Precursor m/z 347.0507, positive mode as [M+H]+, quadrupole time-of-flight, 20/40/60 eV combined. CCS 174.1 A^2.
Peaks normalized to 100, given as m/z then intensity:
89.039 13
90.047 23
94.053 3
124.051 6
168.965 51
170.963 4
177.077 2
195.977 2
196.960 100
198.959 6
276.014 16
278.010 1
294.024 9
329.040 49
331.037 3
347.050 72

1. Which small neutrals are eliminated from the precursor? H2O (water) to 329.040
2. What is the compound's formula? C15H15BrN4O
3. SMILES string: c1(C)cc(NC(=O)c2cccc(C)c2Br)nn1CCC#N
